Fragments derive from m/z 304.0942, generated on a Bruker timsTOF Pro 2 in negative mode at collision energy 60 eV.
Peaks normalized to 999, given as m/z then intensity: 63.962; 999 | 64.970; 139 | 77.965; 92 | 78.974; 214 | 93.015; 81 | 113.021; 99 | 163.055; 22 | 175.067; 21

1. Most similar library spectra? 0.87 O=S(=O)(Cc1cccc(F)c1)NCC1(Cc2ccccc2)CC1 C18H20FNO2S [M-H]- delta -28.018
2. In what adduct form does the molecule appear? [M-H]-
3. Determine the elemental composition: C12H17F2N3O2S
4. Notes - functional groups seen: aniline nitrogen, sulfonamide, benzene ring, pyrrolidine, aryl fluoride
5. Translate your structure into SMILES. CN(C)S(=O)(=O)NC1CCN(c2ccc(F)cc2F)C1
